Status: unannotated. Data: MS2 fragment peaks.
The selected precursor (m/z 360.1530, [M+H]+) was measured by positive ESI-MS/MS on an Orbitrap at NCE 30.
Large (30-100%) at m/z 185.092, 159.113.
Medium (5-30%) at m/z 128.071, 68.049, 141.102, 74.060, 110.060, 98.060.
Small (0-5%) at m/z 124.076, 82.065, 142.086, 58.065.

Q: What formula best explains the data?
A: C16H20F3N3O3
Q: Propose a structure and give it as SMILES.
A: CNC(=O)CC1CN(C(=O)NCc2cccc(C(F)(F)F)c2)CC1O
